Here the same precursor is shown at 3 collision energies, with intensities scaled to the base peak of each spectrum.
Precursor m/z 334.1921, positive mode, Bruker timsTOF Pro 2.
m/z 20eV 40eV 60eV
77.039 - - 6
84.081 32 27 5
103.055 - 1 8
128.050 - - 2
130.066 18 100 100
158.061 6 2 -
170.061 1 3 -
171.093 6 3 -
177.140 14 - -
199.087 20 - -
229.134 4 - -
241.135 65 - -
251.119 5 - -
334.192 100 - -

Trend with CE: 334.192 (C21H24N3O+) dominant early, 130.066 (C9H8N+) dominant late.
State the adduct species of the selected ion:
[M+H]+
Give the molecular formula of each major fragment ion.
241.135 C15H17N2O+, 199.087 C12H11N2O+, 177.140 C11H17N2+, 130.066 C9H8N+, 84.081 C5H10N+
Which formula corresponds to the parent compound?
C21H23N3O
Suggested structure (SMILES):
O=C(Cc1c[nH]c2ccccc12)N1CCC(Nc2ccccc2)CC1
